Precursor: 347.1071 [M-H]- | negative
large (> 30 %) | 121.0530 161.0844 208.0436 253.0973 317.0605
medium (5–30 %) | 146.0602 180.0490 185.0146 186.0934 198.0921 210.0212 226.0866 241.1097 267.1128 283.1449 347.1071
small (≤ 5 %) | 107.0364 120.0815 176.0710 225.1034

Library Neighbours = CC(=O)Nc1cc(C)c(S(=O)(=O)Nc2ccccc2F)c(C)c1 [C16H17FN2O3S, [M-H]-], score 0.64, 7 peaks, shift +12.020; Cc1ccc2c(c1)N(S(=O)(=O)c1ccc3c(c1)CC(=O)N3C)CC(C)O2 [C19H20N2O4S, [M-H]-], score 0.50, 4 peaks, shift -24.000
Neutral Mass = 348.1144
Candidate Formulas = C17H20N2O4S (0.0 ppm), C15H22F2N2OS2 (+0.6 ppm), C15H14F2N6O2 (-0.7 ppm), C16H18FN4O2P (-2.2 ppm); 90 CHNOPSFCl formulas within 10 ppm
Formula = C17H20N2O4S
Fragments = 317.0605 C15H13N2O4S-, 208.0436 C10H10NO2S-, 161.0844 C10H11NO-, 146.0602 C9H8NO-, 121.0530 C7H7NO-
Groups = amide; methoxy; aniline nitrogen; sulfonamide; benzene ring
Smiles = S(=O)(=O)(Nc1cccc(OC)c1)c1c(C)cc(NC(C)=O)cc1C
Instrument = Bruker timsTOF Pro 2
Collision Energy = 40 eV
Ccs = 190.8
